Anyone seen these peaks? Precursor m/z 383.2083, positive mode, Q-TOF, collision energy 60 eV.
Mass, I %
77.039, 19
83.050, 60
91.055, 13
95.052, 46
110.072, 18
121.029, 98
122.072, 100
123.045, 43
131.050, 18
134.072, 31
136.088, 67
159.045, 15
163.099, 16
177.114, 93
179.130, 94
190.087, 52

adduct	[M+H]+
formula	C21H26N4O3
name	2-methyl-4-(4-{2-[(oxolan-2-yl)methoxy]benzoyl}piperazin-1-yl)pyrimidine
smiles	Cc1nccc(N2CCN(C(=O)c3ccccc3OCC3CCCO3)CC2)n1
